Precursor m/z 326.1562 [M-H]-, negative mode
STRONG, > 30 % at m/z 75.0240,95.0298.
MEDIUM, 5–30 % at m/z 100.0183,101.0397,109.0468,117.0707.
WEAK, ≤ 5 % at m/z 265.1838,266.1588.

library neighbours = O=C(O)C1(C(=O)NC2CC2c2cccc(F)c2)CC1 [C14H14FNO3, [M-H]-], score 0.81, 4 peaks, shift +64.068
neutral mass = 327.1635
formula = C20H22FNO2
fragments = 101.0397 C8H5-, 95.0298 C6H4F-, 75.0240 C6H3-
smiles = CC(c1cccc(F)c1)N1CCC(c2ccccc2C(=O)O)CC1
instrument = Bruker timsTOF Pro 2
collision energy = 60 eV
ccs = 183.1
